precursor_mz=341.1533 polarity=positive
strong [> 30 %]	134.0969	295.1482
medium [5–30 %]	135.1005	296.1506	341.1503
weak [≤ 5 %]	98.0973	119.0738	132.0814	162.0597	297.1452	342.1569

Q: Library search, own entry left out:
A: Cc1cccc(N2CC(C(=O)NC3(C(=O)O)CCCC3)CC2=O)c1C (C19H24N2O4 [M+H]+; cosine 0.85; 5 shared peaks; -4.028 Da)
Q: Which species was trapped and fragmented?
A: [M+H]+
Q: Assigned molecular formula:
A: C16H24N2O4S
Q: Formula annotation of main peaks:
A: 295.1482 C15H23N2O2S+; 162.0597 C6H12NO2S+; 134.0969 C9H12N+
Q: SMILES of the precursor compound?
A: CN(C(Cc1ccccc1)C(=O)O)S(=O)(=O)N1CCCCCC1
Q: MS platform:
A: Bruker timsTOF Pro 2
Q: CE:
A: 20 eV
Q: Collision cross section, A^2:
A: 171.7
